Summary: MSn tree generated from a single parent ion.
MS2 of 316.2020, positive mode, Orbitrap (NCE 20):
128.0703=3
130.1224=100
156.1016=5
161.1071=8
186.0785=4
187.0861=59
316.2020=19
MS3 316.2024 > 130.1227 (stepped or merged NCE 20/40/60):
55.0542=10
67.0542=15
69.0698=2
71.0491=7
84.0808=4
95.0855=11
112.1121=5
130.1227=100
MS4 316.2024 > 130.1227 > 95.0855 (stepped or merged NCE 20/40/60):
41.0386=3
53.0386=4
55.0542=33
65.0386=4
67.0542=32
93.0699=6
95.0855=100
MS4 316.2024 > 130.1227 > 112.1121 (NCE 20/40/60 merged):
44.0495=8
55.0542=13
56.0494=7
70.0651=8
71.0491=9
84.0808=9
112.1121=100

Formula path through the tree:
C18H26N3O2+ -(C11H10N2O)-> C7H16NO+ -(H5NO)-> C7H11+
C18H26N3O2+ -(C11H10N2O)-> C7H16NO+ -(H2O)-> C7H14N+
Adduct	[M+H]+
Formula	C18H25N3O2
Smiles	CCn1cc(NC(=O)N2CCCCC2CCO)c2ccccc21
